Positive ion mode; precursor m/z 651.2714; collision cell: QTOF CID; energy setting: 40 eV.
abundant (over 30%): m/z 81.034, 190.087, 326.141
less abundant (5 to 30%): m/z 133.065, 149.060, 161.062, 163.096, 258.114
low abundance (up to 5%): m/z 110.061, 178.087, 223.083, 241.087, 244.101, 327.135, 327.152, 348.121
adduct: [2M+H]+
formula: C19H19NO4
name: N,N-bis[(furan-2-yl)methyl]-2-(4-methylphenoxy)acetamide
smiles: Cc1ccc(OCC(=O)N(Cc2ccco2)Cc2ccco2)cc1
